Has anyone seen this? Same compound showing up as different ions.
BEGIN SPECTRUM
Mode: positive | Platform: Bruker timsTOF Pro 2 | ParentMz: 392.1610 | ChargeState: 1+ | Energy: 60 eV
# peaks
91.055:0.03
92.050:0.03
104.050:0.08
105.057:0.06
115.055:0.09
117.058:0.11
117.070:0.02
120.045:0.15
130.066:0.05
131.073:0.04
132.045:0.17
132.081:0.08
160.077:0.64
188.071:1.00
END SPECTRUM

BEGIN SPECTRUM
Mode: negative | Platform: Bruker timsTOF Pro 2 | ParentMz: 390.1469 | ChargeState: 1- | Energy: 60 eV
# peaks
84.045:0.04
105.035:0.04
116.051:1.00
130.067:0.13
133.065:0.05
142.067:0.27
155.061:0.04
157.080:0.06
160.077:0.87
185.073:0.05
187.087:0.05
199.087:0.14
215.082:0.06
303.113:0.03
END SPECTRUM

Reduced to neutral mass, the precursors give 391.1537 from 392.1610 as [M+H]+, 391.1542 from 390.1469 as [M-H]-.
formula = C22H21N3O4
fragments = from the [M-H]- precursor, 199.087 C12H11N2O-, 160.077 C10H10NO-, 142.067 C10H8N-, 130.067 C9H8N-, 116.051 C8H6N-
smiles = O=C(NC(Cc1c[nH]c2ccccc12)C(=O)O)c1ccc(N2CCCC2=O)cc1
